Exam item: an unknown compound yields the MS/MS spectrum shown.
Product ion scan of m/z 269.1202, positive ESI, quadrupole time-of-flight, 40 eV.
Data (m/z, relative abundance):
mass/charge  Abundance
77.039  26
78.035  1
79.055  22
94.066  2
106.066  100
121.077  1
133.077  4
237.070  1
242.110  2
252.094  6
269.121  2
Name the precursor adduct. [M+H]+
Q: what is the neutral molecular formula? C15H13FN4
Molecular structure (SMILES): Cc1cncc(CNc2ncnc3c(F)cccc23)c1
